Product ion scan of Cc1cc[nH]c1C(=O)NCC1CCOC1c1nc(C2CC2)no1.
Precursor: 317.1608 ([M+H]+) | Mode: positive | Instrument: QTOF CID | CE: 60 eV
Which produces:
mz:71.0491; y:4; annotation:C4H7O+ / mz:78.0338; y:6; annotation:C5H4N+ / mz:80.0493; y:32; annotation:C5H6N+ / mz:82.0652; y:2; annotation:C5H8N+ / mz:83.0487; y:3; annotation:C5H7O+ / mz:95.0605; y:4; annotation:C5H7N2+ / mz:108.0447; y:100; annotation:C6H6NO+
CCS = 173.9
